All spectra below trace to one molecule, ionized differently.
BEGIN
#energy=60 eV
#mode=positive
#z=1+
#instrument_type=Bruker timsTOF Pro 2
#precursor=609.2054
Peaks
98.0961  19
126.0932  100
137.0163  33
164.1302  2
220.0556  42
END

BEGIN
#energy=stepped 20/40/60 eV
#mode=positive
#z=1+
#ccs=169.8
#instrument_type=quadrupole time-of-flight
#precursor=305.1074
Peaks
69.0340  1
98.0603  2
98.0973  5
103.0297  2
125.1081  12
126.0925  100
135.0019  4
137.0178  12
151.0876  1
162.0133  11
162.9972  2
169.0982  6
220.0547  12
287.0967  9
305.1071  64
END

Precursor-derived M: 304.0991 from 609.2054 as [2M+H]+; 304.1001 from 305.1074 as [M+H]+.
Question: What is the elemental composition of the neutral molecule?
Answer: C14H16N4O2S
Question: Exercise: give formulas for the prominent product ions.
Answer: from the [2M+H]+ precursor, 137.0163 C6H5N2S+, 126.0932 C7H12NO+, 98.0961 C6H12N+
Question: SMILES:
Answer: CC(CN1CCCC1=O)NC(=O)c1nc2cccnc2s1
Question: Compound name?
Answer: N-[1-(2-oxopyrrolidin-1-yl)propan-2-yl]-[1,3]thiazolo[5,4-b]pyridine-2-carboxamide
